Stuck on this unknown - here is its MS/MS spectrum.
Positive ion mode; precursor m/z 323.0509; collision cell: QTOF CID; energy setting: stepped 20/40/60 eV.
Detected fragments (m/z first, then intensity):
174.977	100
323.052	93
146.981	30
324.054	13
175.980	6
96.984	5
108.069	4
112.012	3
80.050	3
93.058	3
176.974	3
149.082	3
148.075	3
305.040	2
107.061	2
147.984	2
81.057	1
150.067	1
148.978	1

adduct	[M+H]+
formula	C14H9ClF2N4O
smiles	c1(C)ccn2c(NC(=O)c3cc(F)c(Cl)cc3F)nnc2c1
